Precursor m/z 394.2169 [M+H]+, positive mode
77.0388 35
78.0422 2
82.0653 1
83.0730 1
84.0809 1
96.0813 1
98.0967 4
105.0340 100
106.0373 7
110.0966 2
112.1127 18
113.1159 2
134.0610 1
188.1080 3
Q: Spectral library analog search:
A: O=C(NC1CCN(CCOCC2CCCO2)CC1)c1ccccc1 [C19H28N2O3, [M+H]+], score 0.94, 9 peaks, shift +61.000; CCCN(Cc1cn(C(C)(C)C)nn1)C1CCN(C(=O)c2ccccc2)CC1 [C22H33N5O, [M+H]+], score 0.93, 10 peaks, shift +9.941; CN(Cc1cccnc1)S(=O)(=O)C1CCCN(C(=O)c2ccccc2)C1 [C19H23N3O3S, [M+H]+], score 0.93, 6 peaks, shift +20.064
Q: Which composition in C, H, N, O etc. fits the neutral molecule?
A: C20H31N3O3S
Q: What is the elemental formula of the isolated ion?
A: C20H32N3O3S+
Q: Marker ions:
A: 105.0340 = benzoyl; 77.0388 = phenyl
Q: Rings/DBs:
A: 7
Q: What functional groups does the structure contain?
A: amide, tertiary amine, sulfonamide, benzene ring, piperidine
Q: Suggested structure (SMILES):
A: CN1CCC(CN(C)S(=O)(=O)C2CCCN(C(=O)c3ccccc3)C2)CC1
Q: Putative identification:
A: 1-benzoyl-N-methyl-N-[(1-methylpiperidin-4-yl)methyl]piperidine-3-sulfonamide
Q: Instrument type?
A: Bruker timsTOF Pro 2
Q: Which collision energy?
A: 60 eV
Q: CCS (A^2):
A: 183.3
